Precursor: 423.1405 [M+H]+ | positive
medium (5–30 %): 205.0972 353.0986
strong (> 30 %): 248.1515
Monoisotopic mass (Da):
422.1334
Which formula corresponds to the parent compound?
C20H26N2O4S2
Product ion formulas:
353.0986 C16H21N2O3S2+, 205.0972 C11H13N2O2+
Report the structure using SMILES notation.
c1cc2c(cc1NS(=O)(=O)c1ccc(CC)s1)N(CCC)C(=O)C(C)(C)CO2
MS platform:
Orbitrap ID-X
Energy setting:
NCE 15
